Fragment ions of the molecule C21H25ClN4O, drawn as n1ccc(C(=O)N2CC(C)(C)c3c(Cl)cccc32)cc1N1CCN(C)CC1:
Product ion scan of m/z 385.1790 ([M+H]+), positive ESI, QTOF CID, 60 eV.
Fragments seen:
328.122 8 C18H19ClN3O+
166.042 2 C9H9ClN+
149.072 6 C8H9N2O+
146.085 14 C9H10N2+
145.081 4
120.069 100 C7H8N2+
119.061 6 C7H7N2+
92.049 2
92.037 3 C5H4N2+
CCS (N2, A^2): 200.6
